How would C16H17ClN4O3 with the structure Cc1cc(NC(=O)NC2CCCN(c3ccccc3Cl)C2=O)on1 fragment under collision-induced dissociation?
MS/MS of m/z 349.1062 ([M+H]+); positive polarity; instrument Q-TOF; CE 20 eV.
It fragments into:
99.0558; 5 = C4H7N2O+
125.0348; 16 = C5H5N2O2+
180.0584; 16 = C10H11ClN+
225.0796; 100 = C11H14ClN2O+
251.0593; 17 = C12H12ClN2O2+
CCS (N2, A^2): 179.4
